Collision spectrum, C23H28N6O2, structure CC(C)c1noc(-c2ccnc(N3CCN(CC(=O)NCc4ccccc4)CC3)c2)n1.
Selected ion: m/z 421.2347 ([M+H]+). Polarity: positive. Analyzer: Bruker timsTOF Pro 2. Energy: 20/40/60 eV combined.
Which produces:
m/z: 421.235, 286.167, 257.140, 244.120, 231.124, 229.102, 215.093, 205.109, 189.077, 187.061, 174.103, 172.087, 163.062, 147.056, 146.081, 146.036, 120.069, 119.061, 91.055, 82.066
Height: 97, 40, 12, 5, 33, 2, 52, 2, 100, 5, 3, 2, 6, 5, 19, 2, 23, 4, 11, 6
Ion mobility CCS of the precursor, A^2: 220.5
